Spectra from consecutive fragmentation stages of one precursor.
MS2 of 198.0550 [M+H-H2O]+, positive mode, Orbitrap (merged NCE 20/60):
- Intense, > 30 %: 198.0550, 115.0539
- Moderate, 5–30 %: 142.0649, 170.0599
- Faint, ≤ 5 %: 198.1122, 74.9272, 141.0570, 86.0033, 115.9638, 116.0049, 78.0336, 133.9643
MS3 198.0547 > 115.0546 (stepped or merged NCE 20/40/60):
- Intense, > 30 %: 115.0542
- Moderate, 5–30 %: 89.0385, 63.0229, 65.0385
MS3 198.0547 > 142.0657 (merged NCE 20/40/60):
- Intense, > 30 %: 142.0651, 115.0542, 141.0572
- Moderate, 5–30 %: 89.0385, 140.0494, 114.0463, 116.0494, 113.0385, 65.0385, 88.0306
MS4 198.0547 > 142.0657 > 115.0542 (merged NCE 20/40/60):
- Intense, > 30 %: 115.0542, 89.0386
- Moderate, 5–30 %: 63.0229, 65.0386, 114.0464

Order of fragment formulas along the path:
C12H8NO2+ -(C2O2)-> C10H8N+ -(CHN)-> C9H7+
Elemental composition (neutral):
C12H9NO3
Output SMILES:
c1ccnc(C(=O)O)c1Oc1ccccc1
Which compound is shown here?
3-phenoxypyridine-2-carboxylic acid
